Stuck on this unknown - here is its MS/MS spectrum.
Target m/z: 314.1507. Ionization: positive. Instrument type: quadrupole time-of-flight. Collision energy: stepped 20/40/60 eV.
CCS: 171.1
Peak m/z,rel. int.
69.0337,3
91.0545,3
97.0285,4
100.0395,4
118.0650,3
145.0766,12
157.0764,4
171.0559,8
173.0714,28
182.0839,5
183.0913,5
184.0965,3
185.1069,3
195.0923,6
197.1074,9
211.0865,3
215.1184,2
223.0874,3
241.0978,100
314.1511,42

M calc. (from [M+H]+): 314.1507 - 1.0073 = 313.1434 Da
Q: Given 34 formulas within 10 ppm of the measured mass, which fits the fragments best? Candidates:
C8H21FN7O3P +2.1 ppm, 91%
C17H19N3O3 +2.5 ppm, 92%
C10H16FN9O2 +7.4 ppm, 92%
Rather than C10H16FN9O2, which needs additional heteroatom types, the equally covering C17H19N3O3 is selected (+2.5 ppm, RDBE 10).
Fragment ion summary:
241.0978 C14H13N2O2+, loss of C3H7NO
197.1074 C13H13N2+, loss of C4H7NO3
195.0923 C13H11N2+, loss of C4H9NO3
183.0913 C12H11N2+, loss of C5H9NO3
182.0839 C12H10N2+, loss of C5H10NO3
173.0714 C10H9N2O+, loss of C7H11NO2
171.0559 C10H7N2O+, loss of C7H13NO2
145.0766 C9H9N2+, loss of C8H11NO3
97.0285 C5H5O2+, loss of C12H15N3O
Which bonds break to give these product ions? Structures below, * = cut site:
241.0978 *C(=O)C1CCOC1c1nccn1-c1ccccc1
173.0714 *OC(*)c1nccn1-c1ccccc1
171.0559 *OC(*)c1nccn1-c1ccccc1
145.0766 *c1nccn1-c1ccccc1
Candidate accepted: O=C(C1CCOC1c1nccn1-c1ccccc1)N1CC(O)C1, C17H19N3O3.
